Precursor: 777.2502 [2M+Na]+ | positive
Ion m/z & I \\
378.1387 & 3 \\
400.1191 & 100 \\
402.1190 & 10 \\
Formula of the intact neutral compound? C19H23NO5S. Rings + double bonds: 9. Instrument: Bruker timsTOF Pro 2. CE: stepped 20/40/60 eV. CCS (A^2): 283.4.
